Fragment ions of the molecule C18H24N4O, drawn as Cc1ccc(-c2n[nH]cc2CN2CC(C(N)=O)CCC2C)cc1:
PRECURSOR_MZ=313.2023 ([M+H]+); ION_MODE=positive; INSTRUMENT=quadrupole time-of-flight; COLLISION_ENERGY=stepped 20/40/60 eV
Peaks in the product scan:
91.055|4  98.097|14  114.092|6  115.055|4  117.068|9  126.092|20  127.055|8  130.066|8  143.073|3  143.118|100  144.081|20  154.065|11  155.063|5  156.068|7  171.092|78  313.203|5
Ion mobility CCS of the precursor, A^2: 176.1
